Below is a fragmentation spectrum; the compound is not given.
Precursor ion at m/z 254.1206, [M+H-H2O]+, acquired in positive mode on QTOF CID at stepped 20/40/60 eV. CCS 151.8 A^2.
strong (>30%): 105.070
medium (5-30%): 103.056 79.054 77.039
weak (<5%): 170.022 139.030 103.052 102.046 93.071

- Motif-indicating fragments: 77.039 = phenyl
- Determine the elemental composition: C13H21NO3S
- Present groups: alcohol; sulfonamide; benzene ring
- Putative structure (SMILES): C(C)(C)C(O)CNS(=O)(=O)CCc1ccccc1
- What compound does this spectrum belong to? N-(2-hydroxy-3-methylbutyl)-2-phenylethane-1-sulfonamide
